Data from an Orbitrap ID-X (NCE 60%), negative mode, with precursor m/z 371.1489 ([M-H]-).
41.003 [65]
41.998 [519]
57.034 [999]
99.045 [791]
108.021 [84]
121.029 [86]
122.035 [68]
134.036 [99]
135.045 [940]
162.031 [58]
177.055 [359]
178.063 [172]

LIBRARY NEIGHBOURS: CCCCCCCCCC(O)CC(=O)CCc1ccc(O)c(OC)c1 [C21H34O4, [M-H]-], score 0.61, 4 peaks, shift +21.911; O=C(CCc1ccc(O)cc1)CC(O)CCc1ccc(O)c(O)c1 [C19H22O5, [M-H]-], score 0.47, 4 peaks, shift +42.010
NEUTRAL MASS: 372.1573
CANDIDATE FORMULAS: C22H25FO2S (+0.7 ppm), C15H33O4PS2 (+1.0 ppm), C11H22F2N6O6 (-1.9 ppm), C19H26F2O3S (-2.4 ppm), C21H24O6 (-3.0 ppm); 44 CHNOPSFCl formulas within 5 ppm
FORMULA: C21H24O6
CLASS: Diarylheptanoids / Linear diarylheptanoids
NP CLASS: Shikimates and Phenylpropanoids; Diarylheptanoids; Linear diarylheptanoids
NAME: Tetrahydrocurcumin
SMILES: COc1cc(CCC(=O)CC(=O)CCc2ccc(O)c(OC)c2)ccc1O
